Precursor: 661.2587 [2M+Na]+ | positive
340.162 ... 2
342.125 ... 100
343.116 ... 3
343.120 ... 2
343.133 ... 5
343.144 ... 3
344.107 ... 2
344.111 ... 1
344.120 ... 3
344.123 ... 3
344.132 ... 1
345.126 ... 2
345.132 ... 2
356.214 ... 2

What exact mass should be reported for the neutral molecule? 319.1354
Anyone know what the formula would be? C16H21N3O2S
MS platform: Bruker timsTOF Pro 2
Which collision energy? 20 eV
CCS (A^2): 248.8
